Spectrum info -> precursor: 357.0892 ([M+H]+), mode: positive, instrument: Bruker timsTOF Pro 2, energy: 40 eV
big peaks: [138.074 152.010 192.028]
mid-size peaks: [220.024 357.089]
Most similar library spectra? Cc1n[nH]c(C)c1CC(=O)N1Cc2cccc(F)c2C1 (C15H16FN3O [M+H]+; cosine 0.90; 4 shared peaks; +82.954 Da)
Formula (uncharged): C16H15F3N2O2S
What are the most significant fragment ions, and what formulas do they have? 138.074 C5H10F2NO+
Any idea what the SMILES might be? O=C(Cc1nc(-c2ccc(F)cc2)cs1)N1CCOC(C(F)F)C1
